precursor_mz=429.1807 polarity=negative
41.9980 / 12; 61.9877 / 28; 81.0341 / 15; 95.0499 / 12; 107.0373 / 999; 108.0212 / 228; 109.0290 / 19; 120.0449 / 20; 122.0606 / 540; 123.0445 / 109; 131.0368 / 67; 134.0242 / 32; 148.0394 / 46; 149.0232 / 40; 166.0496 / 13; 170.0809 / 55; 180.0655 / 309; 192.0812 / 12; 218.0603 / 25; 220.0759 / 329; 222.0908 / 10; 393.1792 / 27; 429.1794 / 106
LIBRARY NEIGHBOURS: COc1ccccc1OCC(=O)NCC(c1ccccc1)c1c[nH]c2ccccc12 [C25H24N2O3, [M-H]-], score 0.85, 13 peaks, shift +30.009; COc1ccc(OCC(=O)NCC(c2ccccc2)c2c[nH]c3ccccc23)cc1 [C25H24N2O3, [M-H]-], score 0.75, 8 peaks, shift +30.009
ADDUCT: [M-H]-
FORMULA: C26H26N2O4
SMILES: O(C)c1ccc(C(CNC(=O)COc2ccccc2OC)c2c[nH]c3ccccc23)cc1
INSTRUMENT: Orbitrap ID-X, MSn scans merged into one pseudo-MS2
COLLISION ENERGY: merged NCE 20/30/40/60
